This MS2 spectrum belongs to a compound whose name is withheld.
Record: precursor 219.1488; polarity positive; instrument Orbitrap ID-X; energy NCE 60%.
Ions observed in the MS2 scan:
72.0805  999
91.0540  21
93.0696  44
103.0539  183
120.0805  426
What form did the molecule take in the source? [M+H]+. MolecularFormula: C13H18N2O. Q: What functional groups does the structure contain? lactam; secondary amine; benzene ring. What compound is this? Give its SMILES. CN1C(=O)C(Cc2ccccc2)NC1(C)C.
